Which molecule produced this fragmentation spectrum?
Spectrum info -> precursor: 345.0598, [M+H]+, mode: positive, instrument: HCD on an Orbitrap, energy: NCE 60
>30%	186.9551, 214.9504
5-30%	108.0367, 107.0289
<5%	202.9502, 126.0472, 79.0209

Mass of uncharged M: 344.0536. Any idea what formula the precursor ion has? C14H19BrFN2O2+. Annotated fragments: 214.9504 C8H5BrFO+, 186.9551 C7H5BrF+, 108.0367 C7H5F+. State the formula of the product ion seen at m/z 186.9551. C7H5BrF+. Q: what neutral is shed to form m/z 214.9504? C6H14N2O. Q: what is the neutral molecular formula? C14H18BrFN2O2. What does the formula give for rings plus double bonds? 6. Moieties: amide; benzene ring; aryl fluoride; aryl bromide. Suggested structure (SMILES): C(=O)(c1cc(F)cc(Br)c1C)N(CC(N)=O)CC(C)C.
